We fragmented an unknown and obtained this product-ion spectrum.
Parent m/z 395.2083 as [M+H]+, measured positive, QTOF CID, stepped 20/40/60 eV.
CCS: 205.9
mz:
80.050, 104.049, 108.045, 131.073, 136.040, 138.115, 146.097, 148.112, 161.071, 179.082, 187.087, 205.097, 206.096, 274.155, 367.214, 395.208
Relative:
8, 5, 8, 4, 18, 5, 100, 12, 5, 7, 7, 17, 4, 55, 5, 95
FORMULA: C22H26N4O3
SMILES: Cn1ccc(C(=O)N2CCN(C3CCCN(c4ccccc4)C3=O)CC2)cc1=O
